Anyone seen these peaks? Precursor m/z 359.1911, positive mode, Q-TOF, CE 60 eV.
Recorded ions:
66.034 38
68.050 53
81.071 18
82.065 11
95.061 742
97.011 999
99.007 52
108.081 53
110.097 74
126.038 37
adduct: [M+H]+
precursor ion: C19H27N4OS+
formula: C19H26N4OS
rdbe: 9
groups: amide; tertiary amine; piperidine; thiophene; pyrazole
smiles: CC(=O)N(Cc1ccsc1)C1CC12CCN(Cc1c[nH]nc1C)CC2
name: N-{6-[(3-methyl-1H-pyrazol-4-yl)methyl]-6-azaspiro[2.5]octan-1-yl}-N-[(thiophen-3-yl)methyl]acetamide
